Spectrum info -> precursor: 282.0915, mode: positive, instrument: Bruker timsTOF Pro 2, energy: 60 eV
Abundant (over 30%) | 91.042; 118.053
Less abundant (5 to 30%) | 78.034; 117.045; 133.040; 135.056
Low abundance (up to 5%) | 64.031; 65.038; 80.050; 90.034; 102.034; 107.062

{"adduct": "[M+H]+", "candidate_formulas": "C20H11NO (+0.6 ppm), C9H16FN3O4S (-1.2 ppm), C12H15N3O3S (+2.9 ppm), C14H16ClNO3 (+8.4 ppm); 32 CHNOPSFCl formulas within 10 ppm", "formula": "C12H15N3O3S", "smiles": "S(=O)(=O)(c1c[nH]c2ncccc12)N1CCOC(C)C1", "name": "2-methyl-4-{1H-pyrrolo[2,3-b]pyridine-3-sulfonyl}morpholine"}
